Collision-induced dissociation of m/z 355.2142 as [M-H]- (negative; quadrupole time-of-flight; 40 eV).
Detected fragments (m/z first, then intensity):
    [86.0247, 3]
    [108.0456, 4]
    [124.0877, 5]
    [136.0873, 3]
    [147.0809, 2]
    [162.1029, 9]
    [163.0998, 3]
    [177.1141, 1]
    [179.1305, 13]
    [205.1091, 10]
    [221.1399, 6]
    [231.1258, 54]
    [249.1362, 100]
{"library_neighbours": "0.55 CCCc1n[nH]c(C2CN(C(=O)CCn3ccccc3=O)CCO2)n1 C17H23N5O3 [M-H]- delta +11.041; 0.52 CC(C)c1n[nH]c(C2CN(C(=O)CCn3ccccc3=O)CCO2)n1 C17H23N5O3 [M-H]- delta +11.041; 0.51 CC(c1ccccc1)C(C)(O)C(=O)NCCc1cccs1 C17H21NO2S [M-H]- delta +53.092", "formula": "C20H28N4O2", "smiles": "CC(C)c1nc2n(n1)CC(NC(=O)C(C)(O)C(C)c1ccccc1)CC2"}
